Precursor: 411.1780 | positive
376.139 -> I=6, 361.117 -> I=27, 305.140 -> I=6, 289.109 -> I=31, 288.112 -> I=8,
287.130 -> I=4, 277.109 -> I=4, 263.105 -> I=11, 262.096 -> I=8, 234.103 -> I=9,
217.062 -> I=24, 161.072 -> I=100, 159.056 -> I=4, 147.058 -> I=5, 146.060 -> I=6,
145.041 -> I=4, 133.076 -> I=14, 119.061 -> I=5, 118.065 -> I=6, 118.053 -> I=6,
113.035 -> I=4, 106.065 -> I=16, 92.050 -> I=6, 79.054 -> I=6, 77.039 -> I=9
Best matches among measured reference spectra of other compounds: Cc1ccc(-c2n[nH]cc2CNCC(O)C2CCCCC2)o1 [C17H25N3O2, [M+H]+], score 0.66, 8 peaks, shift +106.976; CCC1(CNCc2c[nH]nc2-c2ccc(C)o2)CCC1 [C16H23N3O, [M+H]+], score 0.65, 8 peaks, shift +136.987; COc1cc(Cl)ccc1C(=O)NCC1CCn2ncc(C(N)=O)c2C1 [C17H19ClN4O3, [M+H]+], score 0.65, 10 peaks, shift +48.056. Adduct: [M+H]+. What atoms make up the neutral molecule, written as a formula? C20H22N6O4. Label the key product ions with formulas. 361.117 C19H15N5O3+, 289.109 C17H13N4O+, 161.072 C9H9N2O+. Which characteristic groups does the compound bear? amide, imide, urea, benzene ring, pyrazole. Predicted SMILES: CC1(c2cccc(C(=O)NCC3CCn4ncc(C(N)=O)c4C3)c2)NC(=O)NC1=O. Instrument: Bruker timsTOF Pro 2. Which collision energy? 60 eV. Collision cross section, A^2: 190.4.
